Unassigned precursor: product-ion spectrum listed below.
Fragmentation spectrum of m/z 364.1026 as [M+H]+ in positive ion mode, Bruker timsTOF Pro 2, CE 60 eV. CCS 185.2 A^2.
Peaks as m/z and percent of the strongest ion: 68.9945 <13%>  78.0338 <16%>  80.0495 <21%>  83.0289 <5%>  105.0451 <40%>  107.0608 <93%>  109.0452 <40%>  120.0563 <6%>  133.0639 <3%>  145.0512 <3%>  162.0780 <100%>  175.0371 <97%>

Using [M+H]+, the arithmetic 364.1026 - 1.0073 gives 363.0953 Da for M.
Accurate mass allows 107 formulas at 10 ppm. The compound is C16H12F3N5O2 (+2.8 ppm, 12 rings plus double bonds).
Subformula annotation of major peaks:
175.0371 C8H6F3O+, loss of C8H7N5O
145.0512 C7H5N4+, loss of C9H8F3NO2
80.0495 C5H6N+, loss of C11H7F3N4O2
78.0338 C5H4N+, loss of C11H9F3N4O2
68.9945 CF3+, loss of C15H13N5O2
Each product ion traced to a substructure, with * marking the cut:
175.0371 *Cc1ccc(OC(F)(F)F)cc1
145.0512 *c1nnc(-c2ccccn2)[nH]1
80.0495 *c1ccccn1
78.0338 *c1ccccn1
Spectrum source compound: O=C(Cc1ccc(OC(F)(F)F)cc1)Nc1nnc(-c2ccccn2)[nH]1, C16H12F3N5O2.
